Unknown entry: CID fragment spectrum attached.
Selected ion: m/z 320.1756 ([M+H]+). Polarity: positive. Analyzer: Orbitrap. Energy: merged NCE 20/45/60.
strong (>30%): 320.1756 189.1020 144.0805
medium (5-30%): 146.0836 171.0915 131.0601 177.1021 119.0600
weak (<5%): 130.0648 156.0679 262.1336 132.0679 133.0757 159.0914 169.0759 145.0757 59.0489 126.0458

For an [M+H]+ ion, the uncharged species has mass 320.1756 - 1.0073 = 319.1683 Da.
We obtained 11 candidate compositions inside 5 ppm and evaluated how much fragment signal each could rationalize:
C20H21N3O -0.4 ppm, 100%
C10H19F2N9O +0.8 ppm, 66%
C17H22FN3O2 -4.0 ppm, 98%
C8H24F2N7O2P -4.4 ppm, 67%
C13H18FN9 +4.4 ppm, 70%
best_formula=C20H21N3O ppm_error=-0.4 rdbe=12
My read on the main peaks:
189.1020 C11H13N2O+, loss of C9H9N
177.1021 C10H13N2O+, loss of C10H9N
171.0915 C11H11N2+, loss of C9H11NO
146.0836 C9H10N2+, loss of C11H12NO
144.0805 C10H10N+, loss of C10H12N2O
131.0601 C8H7N2+, loss of C12H15NO
119.0600 C7H7N2+, loss of C13H15NO
Substructure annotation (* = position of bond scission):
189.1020 *Cc1nc2ccccc2n1CC(C)O
177.1021 *c1nc2ccccc2n1CC(C)O
171.0915 *Cc1nc2ccccc2n1CC(*)C
146.0836 *Cc1nc2ccccc2n1C*
Confirmed: c1(Cc2nc3ccccc3n2CC(C)O)c(C)[nH]c2ccccc12 (C20H21N3O).
